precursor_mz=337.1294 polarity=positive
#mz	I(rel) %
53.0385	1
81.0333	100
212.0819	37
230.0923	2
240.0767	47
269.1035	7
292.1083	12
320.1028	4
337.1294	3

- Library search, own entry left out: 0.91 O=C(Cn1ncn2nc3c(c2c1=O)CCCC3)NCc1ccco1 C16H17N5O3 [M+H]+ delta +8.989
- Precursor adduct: [M+H]+
- Which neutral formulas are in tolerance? C18H16N4O3 (-0.3 ppm), C9H18FN8O3P (-0.7 ppm), C14H25Cl2F3O (-4.0 ppm); 34 CHNOPSFCl formulas within 5 ppm
- Which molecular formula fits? C18H16N4O3
- Precursor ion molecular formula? C18H17N4O3+
- Note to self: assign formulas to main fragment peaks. 320.1028 C18H14N3O3+; 269.1035 C14H13N4O2+; 240.0767 C13H10N3O2+; 212.0819 C12H10N3O+; 81.0333 C5H5O+
- In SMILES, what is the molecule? Cc1nnc(-c2cc3ccccc3n2CC(=O)NCc2ccco2)o1
- Instrument: Orbitrap ID-X
- Collision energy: NCE 20
